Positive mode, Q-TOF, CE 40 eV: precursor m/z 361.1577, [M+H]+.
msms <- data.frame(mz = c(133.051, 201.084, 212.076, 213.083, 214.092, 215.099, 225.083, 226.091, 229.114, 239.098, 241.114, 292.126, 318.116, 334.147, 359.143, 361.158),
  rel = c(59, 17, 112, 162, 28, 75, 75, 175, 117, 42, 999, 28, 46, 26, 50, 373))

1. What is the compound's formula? C20H17FN6
2. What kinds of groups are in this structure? aniline nitrogen, nitrile, benzene ring, piperidine, pyrimidine, aryl fluoride
3. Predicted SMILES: C1CN(c2ccnc(C#N)n2)CCC1c1nccc(-c2cccc(F)c2)n1
